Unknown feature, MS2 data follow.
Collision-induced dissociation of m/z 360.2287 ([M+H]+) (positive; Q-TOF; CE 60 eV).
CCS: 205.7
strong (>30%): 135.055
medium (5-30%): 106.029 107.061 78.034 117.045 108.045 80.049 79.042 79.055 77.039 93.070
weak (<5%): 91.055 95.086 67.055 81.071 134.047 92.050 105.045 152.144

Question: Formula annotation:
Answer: C20H29N3O3
Question: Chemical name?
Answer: N-{3-ethoxyspiro[3.5]nonan-1-yl}-N-methyl-2-[(pyridin-3-yl)formamido]acetamide
Question: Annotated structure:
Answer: c1ccc(C(=O)NCC(=O)N(C)C2CC(OCC)C23CCCCC3)cn1
